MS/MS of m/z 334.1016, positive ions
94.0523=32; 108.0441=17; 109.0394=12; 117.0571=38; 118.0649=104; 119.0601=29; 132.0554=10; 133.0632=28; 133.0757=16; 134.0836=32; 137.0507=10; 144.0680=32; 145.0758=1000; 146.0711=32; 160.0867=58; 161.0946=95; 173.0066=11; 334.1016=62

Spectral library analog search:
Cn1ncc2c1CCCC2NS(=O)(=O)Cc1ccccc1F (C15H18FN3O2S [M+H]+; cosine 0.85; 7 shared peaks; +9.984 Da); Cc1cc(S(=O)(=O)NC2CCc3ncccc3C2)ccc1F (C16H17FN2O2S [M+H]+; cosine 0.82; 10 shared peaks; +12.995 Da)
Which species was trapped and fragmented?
[M+H]+
Neutral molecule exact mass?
333.0947
Based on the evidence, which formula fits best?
C16H16FN3O2S
What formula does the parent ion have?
C16H17FN3O2S+
MS2 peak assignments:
161.0946 C9H11N3+, 160.0867 C9H10N3+, 145.0758 C9H9N2+, 118.0649 C8H8N+, 117.0571 C8H7N+
Candidate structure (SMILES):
Cc1cc(S(=O)(=O)N2C3CCC2c2cncnc2C3)ccc1F
Instrument:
Orbitrap ID-X
CE:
45% (normalized)
